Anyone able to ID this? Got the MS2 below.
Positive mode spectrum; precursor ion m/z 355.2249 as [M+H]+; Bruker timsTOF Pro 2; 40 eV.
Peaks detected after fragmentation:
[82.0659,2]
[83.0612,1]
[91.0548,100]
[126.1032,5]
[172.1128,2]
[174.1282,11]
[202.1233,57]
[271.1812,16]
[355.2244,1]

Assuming [M+H]+, what neutral mass results? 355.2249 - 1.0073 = 354.2176 Da.
There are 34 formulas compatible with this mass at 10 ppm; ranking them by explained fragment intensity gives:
C16H27FN6O2 -0.9 ppm, 100%
C19H26N6O +2.3 ppm, 100%
C16H30N6OS -7.2 ppm, 100%
C17H31N4O2P -2.4 ppm, 92%
C19H31FN2OS +9.9 ppm, 92%
Rather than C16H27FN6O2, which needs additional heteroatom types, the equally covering C19H26N6O is selected (+2.3 ppm, RDBE 10).
Observed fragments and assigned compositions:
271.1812 C17H23N2O+, loss of C2H4N4
202.1233 C13H16NO+, loss of C6H11N5
174.1282 C12H16N+, loss of C7H11N5O
91.0548 C7H7+, loss of C12H20N6O; benzyl/tropylium
Answer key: (3R,4S)-1-(1-benzylpiperidine-4-carbonyl)-4-(1H-1,2,3-triazol-1-yl)pyrrolidin-3-amine (C19H26N6O); SMILES NC1CN(C(=O)C2CCN(Cc3ccccc3)CC2)CC1n1ccnn1
